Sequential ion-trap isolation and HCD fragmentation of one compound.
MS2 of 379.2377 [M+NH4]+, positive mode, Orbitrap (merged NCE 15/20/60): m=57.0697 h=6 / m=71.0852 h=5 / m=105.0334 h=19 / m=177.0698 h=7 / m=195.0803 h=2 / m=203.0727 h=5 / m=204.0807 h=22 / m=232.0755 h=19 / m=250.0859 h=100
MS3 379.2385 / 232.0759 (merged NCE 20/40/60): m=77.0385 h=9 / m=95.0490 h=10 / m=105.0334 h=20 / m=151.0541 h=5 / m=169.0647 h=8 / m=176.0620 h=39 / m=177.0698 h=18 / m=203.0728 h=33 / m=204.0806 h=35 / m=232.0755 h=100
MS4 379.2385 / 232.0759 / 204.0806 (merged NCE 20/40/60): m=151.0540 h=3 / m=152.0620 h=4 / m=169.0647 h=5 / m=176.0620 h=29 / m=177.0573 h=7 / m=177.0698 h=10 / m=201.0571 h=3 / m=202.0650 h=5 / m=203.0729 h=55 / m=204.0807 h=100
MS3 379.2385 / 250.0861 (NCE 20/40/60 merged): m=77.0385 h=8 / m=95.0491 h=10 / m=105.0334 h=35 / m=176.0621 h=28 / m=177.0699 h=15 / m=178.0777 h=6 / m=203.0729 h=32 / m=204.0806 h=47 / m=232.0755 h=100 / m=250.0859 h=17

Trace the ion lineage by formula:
C24H31N2O2+, minus C8H21NO gives C16H10NO+, minus CO gives C15H10N+
C24H31N2O2+, minus C8H19N gives C16H12NO2+
Formula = C24H27NO2
Class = Diphenylmethanes
Smiles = CCCCC(CC)COC(=O)C(C#N)=C(c1ccccc1)c1ccccc1
Name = Octocrylene
